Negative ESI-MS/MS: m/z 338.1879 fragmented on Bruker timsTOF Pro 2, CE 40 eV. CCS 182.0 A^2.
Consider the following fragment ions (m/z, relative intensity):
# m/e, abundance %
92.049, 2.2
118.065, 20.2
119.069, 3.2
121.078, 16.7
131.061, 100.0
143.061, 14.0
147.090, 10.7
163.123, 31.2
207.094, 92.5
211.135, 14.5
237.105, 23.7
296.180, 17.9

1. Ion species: [M-H]-
2. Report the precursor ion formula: C20H24N3O2-
3. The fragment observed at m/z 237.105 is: C15H13N2O-
4. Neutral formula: C20H25N3O2
5. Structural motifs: amide, aniline nitrogen, benzene ring
6. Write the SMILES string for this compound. CC(=O)Nc1ccc(C)cc1NCC(=O)N(c1ccccc1)C(C)C
